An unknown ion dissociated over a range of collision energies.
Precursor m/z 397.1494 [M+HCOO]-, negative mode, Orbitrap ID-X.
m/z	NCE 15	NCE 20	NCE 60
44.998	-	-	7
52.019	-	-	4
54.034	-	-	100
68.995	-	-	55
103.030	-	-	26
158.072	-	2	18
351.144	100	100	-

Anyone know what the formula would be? C17H19F3N4O. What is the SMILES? Cn1nc(-c2cccnc2)cc1C(=O)NC1(C(F)(F)F)CCCCC1.
